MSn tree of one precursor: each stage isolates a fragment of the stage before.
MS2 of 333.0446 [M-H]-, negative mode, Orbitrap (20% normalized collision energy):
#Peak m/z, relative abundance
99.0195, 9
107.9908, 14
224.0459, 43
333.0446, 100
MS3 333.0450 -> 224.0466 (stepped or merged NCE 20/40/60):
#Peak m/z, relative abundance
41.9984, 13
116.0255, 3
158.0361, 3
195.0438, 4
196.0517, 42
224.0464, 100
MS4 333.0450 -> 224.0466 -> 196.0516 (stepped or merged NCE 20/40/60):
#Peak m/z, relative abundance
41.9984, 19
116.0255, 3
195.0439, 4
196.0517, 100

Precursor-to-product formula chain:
C17H9N4O2S- -(C5H3NS)-> C12H6N3O2- -(CO)-> C11H6N3O-
1. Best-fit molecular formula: C17H10N4O2S
2. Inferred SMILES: N#Cc1ccsc1C(=O)Nc1ccc2nc(-c3ccco3)[nH]c2c1
